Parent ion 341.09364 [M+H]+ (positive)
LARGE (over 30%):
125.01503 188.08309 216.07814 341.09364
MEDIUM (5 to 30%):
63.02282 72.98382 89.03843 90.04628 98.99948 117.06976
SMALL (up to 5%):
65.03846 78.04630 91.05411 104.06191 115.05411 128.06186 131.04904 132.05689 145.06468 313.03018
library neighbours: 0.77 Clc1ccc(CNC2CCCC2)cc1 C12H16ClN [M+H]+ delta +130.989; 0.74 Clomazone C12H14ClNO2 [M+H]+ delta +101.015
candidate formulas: C20H17ClO3 (-0.8 ppm), C18H13FN2O4 (+1.3 ppm), C14H20F3O2PS (-3.0 ppm), C10H20N4O5S2 (-3.4 ppm); 48 CHNOPSFCl formulas within 5 ppm
formula: C20H17ClO3
diagnostic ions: 125.01503 = chlorobenzyl, 91.05411 = benzyl/tropylium
name: 3-[(2-chlorobenzyl)oxy]-7,8,9,10-tetrahydro-6H-benzo[c]chromen-6-one
smiles: O=c1oc2cc(OCc3ccccc3Cl)ccc2c2c1CCCC2
instrument: Orbitrap ID-X, MSn scans merged into one pseudo-MS2
collision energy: merged NCE 20/40/45/60
